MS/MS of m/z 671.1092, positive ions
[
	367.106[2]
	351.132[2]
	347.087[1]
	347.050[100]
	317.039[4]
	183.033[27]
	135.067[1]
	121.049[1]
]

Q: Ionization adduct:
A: [2M+Na]+
Q: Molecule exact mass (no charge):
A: 324.0602
Q: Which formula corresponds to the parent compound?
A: C14H16N2O3S2
Q: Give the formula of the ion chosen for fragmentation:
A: C28H32N4NaO6S4+
Q: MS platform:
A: Bruker timsTOF Pro 2
Q: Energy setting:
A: stepped 20/40/60 eV
Q: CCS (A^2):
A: 246.0
